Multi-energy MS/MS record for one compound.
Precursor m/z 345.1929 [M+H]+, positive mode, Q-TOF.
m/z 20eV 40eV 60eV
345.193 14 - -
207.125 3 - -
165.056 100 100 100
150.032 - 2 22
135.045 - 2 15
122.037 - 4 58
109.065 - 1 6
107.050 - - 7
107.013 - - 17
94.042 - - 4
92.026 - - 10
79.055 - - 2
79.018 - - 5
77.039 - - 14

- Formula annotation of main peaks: 165.056 C9H9O3+, 135.045 C8H7O2+, 92.026 C4H2N3+, 77.039 C6H5+
- Composition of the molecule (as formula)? C18H24N4O3
- Report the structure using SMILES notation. CCn1cnnc1C1CCN(C(=O)c2ccc(OC)cc2OC)CC1
